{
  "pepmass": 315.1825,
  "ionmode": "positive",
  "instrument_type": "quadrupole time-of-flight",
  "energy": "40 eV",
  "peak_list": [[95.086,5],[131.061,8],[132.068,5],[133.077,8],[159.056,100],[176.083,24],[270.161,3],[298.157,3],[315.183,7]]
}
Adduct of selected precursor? [M+H]+
Losses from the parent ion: CH3NO (formamide (or NH3 + CO)) to 270.161
Chemical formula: C17H22N4O2
Name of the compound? 3-methyl-N-{[(1r,4r)-4-carbamoylcyclohexyl]methyl}imidazo[1,2-a]pyridine-7-carboxamide
SMILES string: c1nc2cc(C(=O)NCC3CCC(C(N)=O)CC3)ccn2c1C
